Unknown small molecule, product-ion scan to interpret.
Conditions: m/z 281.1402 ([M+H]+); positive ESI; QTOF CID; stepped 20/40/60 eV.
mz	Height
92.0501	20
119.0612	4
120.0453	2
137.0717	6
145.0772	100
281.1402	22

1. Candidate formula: C16H16N4O
2. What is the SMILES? Cc1cccc(C(=O)NC(C)c2nc3ccccc3[nH]2)n1
